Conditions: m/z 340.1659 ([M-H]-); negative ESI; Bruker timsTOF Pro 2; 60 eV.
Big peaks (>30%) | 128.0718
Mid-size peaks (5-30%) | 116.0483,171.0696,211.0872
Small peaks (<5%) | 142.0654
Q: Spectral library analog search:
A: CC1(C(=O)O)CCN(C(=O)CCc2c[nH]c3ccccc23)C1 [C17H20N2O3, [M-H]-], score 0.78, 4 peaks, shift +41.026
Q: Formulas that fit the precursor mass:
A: C14H32ClN3S2 (+1.6 ppm), C19H23N3O3 (-2.2 ppm), C15H19N9O (+5.6 ppm), C17H28NO4P (-7.1 ppm), C10H19F4N9 (+9.4 ppm); 42 CHNOPSFCl formulas within 10 ppm
Q: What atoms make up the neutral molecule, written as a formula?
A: C19H23N3O3
Q: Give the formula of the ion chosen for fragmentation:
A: C19H22N3O3-
Q: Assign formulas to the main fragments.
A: 211.0872 C13H11N2O-, 142.0654 C10H8N-, 128.0718 C6H10NO2-
Q: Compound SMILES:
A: Cc1nn(-c2ccccc2)c(C)c1CC(=O)N1CCC(C(=O)O)CC1
Q: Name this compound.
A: 1-[2-(3,5-dimethyl-1-phenyl-1H-pyrazol-4-yl)acetyl]piperidine-4-carboxylic acid
